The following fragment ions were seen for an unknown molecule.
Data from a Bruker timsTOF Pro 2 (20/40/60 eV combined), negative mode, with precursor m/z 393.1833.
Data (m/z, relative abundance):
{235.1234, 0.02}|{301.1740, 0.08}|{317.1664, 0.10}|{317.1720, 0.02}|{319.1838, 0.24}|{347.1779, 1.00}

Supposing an [M+HCOO]- ion, M works out to 393.1833 - 44.9982 = 348.1851 Da.
Mass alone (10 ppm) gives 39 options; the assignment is C19H25FN2O3, error +0.5 ppm, RDBE 8.
Explained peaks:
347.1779 C19H24FN2O3-, loss of formic acid from the adduct (CH2O2)
319.1838 C18H24FN2O2-, loss of C2H2O3
317.1664 C18H22FN2O2-, loss of C2H4O3
301.1740 C18H22FN2O-, loss of C2H4O4
Record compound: N-({1-[(4-fluorophenyl)methyl]cyclopropyl}methyl)-2-(3-hydroxy-2-oxoazepan-1-yl)acetamide [C19H25FN2O3] O=C(CN1CCCCC(O)C1=O)NCC1(Cc2ccc(F)cc2)CC1
